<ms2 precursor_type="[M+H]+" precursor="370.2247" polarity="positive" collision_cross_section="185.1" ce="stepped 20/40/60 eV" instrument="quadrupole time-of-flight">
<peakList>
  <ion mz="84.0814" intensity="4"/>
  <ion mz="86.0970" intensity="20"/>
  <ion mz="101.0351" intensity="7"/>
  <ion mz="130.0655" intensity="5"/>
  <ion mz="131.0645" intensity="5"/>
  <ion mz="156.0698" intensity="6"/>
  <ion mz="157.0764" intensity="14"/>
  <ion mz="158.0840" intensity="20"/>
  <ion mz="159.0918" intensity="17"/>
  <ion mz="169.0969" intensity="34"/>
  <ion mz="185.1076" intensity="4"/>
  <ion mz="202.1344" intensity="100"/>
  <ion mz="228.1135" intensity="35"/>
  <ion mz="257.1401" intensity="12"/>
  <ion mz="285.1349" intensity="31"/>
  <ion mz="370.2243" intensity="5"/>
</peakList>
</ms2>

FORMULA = C20H27N5O2
SMILES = O=C(CNC(=O)N1CCN(c2cccc3[nH]ccc23)CC1)N1CCCCC1
